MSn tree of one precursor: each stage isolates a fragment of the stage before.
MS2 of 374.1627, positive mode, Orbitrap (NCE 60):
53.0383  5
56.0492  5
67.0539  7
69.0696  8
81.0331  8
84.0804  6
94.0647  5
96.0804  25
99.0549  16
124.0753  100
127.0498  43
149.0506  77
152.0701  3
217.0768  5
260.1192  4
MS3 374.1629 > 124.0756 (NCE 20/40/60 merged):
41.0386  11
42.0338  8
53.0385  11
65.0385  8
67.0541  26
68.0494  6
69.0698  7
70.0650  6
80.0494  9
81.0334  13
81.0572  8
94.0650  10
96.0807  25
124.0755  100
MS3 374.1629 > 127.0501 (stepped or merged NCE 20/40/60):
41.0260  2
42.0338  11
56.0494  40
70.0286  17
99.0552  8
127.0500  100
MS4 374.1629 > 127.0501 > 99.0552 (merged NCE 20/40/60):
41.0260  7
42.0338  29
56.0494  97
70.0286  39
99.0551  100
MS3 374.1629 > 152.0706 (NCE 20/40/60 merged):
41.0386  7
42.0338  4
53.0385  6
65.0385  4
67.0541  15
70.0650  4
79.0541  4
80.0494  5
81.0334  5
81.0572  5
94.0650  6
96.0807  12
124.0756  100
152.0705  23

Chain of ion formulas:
C18H21FN5O3+ -(C11H11FN4O2)-> C7H10NO+
C18H21FN5O3+ -(C13H14FN3O)-> C5H7N2O2+ -(CO)-> C4H7N2O+
C18H21FN5O3+ -(C10H11FN4O)-> C8H10NO2+
- Precursor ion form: [M+H]+
- Molecular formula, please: C18H20FN5O3
- What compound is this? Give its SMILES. O=C(CN1CCCC(c2nc(-c3ccc(F)cc3)no2)C1)N1CCNC1=O
